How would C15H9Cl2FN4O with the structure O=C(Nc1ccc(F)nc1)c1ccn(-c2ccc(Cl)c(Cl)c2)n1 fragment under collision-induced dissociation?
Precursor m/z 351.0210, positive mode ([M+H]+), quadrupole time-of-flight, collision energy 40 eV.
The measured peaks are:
m/z & intensité (%) \\
351.023 & 5 \\
331.015 & 11 \\
268.051 & 3 \\
256.988 & 2 \\
238.978 & 100 \\
212.999 & 59 \\
185.988 & 11 \\
178.030 & 15 \\
176.015 & 17 \\
171.972 & 3 \\
158.977 & 2 \\
151.019 & 15 \\
150.011 & 4 \\
142.054 & 2 \\
139.031 & 75 \\
119.025 & 7 \\
114.036 & 6 \\
CCS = 184.7
